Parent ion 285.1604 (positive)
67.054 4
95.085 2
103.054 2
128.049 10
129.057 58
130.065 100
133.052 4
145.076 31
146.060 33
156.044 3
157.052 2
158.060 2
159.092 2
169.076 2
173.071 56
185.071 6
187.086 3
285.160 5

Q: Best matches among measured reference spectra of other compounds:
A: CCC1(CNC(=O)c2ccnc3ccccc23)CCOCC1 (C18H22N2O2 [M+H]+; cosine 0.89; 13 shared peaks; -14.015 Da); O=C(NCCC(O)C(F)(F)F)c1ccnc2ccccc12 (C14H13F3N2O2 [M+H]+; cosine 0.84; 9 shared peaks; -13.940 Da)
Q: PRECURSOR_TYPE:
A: [M+H]+
Q: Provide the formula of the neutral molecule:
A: C17H20N2O2
Q: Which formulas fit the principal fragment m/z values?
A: 173.071 C10H9N2O+; 145.076 C9H9N2+; 130.065 C9H8N+; 129.057 C9H7N+; 128.049 C9H6N+
Q: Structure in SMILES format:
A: O=C(NCC1(CO)CCCC1)c1ccnc2ccccc12
Q: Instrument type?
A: Orbitrap ID-X
Q: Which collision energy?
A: NCE 60%
